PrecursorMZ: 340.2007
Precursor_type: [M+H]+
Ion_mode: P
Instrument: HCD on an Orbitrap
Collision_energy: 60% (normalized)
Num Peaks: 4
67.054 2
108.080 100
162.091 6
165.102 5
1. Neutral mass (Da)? 339.1947
2. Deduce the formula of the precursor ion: C20H26N3O2+
3. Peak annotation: 165.102 C9H13N2O+; 162.091 C10H12NO+; 108.080 C7H10N+
4. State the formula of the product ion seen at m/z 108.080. C7H10N+
5. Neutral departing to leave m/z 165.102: C11H13NO
6. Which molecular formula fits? C20H25N3O2
7. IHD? 10
8. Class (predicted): Organoheterocyclic compounds > Indoles and derivatives > N-alkylindoles
9. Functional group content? amide; methoxy; benzene ring; indole
10. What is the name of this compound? 2-(2,5-dimethyl-1H-pyrrol-1-yl)-N-[3-(5-methoxy-1H-indol-1-yl)propyl]acetamide
11. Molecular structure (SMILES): COc1ccc2c(ccn2CCCNC(=O)Cn2c(C)ccc2C)c1
